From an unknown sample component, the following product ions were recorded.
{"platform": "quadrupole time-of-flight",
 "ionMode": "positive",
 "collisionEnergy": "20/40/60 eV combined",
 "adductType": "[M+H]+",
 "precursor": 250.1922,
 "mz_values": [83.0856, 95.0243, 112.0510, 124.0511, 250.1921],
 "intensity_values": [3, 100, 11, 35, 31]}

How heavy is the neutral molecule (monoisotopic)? 249.1841. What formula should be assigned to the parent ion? C14H24N3O+. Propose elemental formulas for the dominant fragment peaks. 124.0511 C5H6N3O+; 112.0510 C4H6N3O+; 95.0243 C4H3N2O+. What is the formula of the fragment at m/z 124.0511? C5H6N3O+. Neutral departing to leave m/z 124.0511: C9H18. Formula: C14H23N3O. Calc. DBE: 5. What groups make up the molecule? amide, pyrazole. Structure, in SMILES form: CC1CCC(C(C)C)N(C(=O)c2cc[nH]n2)CC1.
